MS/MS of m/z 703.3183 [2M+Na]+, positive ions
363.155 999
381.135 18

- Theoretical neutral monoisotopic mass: 340.1648
- Elemental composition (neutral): C17H20N6O2
- Instrument: Bruker timsTOF Pro 2
- CE: 20 eV
- CCS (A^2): 257.7
